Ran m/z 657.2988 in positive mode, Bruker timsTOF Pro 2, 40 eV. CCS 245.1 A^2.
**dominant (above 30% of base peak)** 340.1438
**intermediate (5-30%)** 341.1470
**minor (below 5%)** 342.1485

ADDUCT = [2M+Na]+
FORMULA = C17H20FN3O2
